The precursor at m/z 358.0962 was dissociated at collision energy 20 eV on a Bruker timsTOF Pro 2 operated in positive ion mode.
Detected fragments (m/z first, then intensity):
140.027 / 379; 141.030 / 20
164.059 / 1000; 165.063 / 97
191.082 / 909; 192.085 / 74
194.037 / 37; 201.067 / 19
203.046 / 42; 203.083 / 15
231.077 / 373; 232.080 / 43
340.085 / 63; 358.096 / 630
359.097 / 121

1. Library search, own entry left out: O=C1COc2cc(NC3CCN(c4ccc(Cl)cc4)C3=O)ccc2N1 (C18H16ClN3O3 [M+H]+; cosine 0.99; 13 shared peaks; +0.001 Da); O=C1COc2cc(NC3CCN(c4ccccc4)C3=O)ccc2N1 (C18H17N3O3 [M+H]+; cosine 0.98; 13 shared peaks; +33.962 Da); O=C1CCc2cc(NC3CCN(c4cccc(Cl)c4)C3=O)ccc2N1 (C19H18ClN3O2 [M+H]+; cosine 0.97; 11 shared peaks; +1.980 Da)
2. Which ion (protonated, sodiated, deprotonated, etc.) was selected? [M+H]+
3. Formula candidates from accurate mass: C11H16ClN9OS (+0.6 ppm), C13H13F2N5O5 (+1.3 ppm), C18H16ClN3O3 (+2.5 ppm), C19H19NO2S2 (+9.0 ppm); 101 CHNOPSFCl formulas within 10 ppm
4. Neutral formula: C18H16ClN3O3
5. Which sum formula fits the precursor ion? C18H17ClN3O3+
6. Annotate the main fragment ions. 340.085 C18H15ClN3O2+; 231.077 C12H11N2O3+; 203.046 C10H7N2O3+; 191.082 C10H11N2O2+; 140.027 C7H7ClN+
7. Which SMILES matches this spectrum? O=C1COc2cc(NC3CCN(c4cccc(Cl)c4)C3=O)ccc2N1
8. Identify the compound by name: 7-{[1-(3-chlorophenyl)-2-oxopyrrolidin-3-yl]amino}-3,4-dihydro-2H-1,4-benzoxazin-3-one
